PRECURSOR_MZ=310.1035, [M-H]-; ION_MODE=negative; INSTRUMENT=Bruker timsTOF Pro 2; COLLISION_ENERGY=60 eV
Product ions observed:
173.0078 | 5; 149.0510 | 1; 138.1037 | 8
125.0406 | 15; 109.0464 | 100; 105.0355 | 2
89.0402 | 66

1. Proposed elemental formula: C14H18FN3O2S
2. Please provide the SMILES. c1(CCCC)cc(NS(=O)(=O)c2cc(C)cc(F)c2)[nH]n1
